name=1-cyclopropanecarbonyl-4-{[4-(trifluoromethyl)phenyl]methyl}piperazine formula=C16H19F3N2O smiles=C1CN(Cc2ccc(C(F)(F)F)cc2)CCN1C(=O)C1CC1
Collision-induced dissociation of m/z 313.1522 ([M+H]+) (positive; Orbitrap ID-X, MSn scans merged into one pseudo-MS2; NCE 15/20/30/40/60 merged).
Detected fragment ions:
strong (>30%): 69.033 [C4H5O+] 159.041 [C8H6F3+] 245.126 [C12H16F3N2+] 313.152 [C16H20F3N2O+]
medium (5-30%): 41.039 [C3H5+] 56.049 [C3H6N+] 85.076 [C4H9N2+] 109.045 [C7H6F+] 270.110 [C14H15F3NO+]
weak (<5%): 44.049 [C2H6N+] 83.029 86.084 [C4H10N2+]
